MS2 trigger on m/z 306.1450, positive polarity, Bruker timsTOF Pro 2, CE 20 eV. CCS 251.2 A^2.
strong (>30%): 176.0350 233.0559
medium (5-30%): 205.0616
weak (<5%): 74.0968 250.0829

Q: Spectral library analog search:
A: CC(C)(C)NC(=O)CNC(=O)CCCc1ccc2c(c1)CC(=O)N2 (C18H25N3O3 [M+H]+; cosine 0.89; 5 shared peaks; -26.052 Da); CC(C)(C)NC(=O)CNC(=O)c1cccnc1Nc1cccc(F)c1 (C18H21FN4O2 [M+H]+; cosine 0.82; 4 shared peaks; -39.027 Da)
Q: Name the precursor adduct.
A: [M+H]+
Q: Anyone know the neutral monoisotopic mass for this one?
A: 305.1376
Q: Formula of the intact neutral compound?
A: C15H19N3O4
Q: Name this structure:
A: N-tert-butyl-2-[(3-oxo-3,4-dihydro-2H-1,4-benzoxazin-6-yl)formamido]acetamide
Q: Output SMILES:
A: CC(C)(C)NC(=O)CNC(=O)c1ccc2c(c1)NC(=O)CO2
